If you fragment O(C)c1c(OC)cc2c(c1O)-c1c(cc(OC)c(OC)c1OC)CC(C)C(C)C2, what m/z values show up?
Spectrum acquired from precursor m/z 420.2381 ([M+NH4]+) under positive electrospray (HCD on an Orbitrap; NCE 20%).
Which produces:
+++ (30-100%) at m/z 403.2115 [C23H31O6+].
++ (5-30%) at m/z 179.0850, 180.0880, 180.1020, 340.1665 [C21H24O4+], 371.1854 [C22H27O5+].
+ (0-5%) at m/z 301.1072 [C17H17O5+], 333.1335 [C18H21O6+].
